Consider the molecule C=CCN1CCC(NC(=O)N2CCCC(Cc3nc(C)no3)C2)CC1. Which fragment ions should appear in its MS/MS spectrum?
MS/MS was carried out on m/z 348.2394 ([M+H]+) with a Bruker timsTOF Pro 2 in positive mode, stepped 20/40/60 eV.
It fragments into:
high [> 30 %] | 167.118
mid [5–30 %] | 348.240	182.129	125.072	124.113
low [≤ 5 %] | 122.097	96.082	82.066
CCS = 183.6
